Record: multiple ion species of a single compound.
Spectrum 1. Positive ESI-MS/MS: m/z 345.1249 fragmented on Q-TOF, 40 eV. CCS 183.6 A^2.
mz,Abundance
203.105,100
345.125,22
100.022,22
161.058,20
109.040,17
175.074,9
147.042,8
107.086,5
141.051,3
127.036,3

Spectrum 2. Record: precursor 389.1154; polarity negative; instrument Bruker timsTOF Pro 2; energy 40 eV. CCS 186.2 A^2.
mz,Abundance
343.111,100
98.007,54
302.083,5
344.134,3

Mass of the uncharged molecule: 344.1176 from 345.1249 as [M+H]+, 344.1172 from 389.1154 as [M+HCOO]-.
{"formula": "C16H19F3N2OS", "fragments": "from the [M+HCOO]- precursor, 343.111 C16H18F3N2OS-, 302.083 C14H15F3NOS-, 98.007 C4H4NS-", "smiles": "Cc1nscc1C(=O)NC12CC3CC(C1)CC(C(F)(F)F)(C3)C2"}
